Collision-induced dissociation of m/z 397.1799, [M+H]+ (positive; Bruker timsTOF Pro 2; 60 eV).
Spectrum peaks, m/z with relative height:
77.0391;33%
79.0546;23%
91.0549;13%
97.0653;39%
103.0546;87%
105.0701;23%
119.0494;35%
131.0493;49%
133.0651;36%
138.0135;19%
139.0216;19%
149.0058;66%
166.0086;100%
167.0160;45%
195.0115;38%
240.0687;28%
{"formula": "C19H28N2O5S", "smiles": "Cc1cc(C(=O)N2CCOC3(CCCOC3)C2)cc(S(=O)(=O)N(C)C)c1C"}
